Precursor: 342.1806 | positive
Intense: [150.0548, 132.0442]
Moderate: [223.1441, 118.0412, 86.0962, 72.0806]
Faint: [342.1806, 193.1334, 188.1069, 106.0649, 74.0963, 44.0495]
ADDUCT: [M+H]+
FORMULA: C19H23N3O3
FRAGMENTS: 223.1441 C12H19N2O2+; 188.1069 C12H14NO+; 150.0548 C8H8NO2+; 132.0442 C8H6NO+; 118.0412 C8H6O+; 106.0649 C7H8N+; 86.0962 C5H12N+; 72.0806 C4H10N+
CLASS: Benzene and substituted derivatives / N-phenylureas
SMILES: CCCCN(Cc1ccc(C(=O)NO)cc1)C(=O)Nc1ccccc1
NAME: Nexturastat A
INSTRUMENT: Orbitrap ID-X
COLLISION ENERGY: NCE 30%
